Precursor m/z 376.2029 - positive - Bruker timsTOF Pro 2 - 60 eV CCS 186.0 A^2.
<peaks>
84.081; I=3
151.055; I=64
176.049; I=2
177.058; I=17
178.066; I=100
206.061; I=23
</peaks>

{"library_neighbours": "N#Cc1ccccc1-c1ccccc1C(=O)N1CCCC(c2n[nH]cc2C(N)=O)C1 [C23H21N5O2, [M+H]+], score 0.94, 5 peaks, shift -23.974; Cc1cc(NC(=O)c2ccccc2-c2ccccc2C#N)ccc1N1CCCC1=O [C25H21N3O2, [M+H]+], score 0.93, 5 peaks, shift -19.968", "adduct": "[M+H]+", "formula": "C23H25N3O2", "fragments": "206.061 C14H8NO+, 178.066 C13H8N+, 177.058 C13H7N+, 151.055 C12H7+", "diagnostic_ions": "84.081 = tetrahydropyridinium (piperidine type)", "rdbe": "13", "smiles": "CC(C)C(=O)N1CCC(NC(=O)c2ccccc2-c2ccccc2C#N)CC1"}
